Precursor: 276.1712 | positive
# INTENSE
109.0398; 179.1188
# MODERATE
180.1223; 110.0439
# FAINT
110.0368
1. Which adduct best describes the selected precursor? [M+H-NH3]+
2. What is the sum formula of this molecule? C15H24N4O2
3. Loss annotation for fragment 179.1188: C5H7NO
4. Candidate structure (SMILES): C1CC(C(N)=O)N(C(=O)c2cnn(CCC(C)C)c2C)C1
5. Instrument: Bruker timsTOF Pro 2
6. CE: 40 eV
7. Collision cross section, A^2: 167.6
